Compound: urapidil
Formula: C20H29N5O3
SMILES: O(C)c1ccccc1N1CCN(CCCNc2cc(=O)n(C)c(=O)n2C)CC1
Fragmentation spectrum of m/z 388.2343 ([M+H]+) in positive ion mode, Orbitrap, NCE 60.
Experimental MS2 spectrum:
>30% at m/z 70.0650; 190.1104.
5-30% at m/z 82.0650; 139.0867; 162.0915; 168.0770; 196.1085; 205.1340.
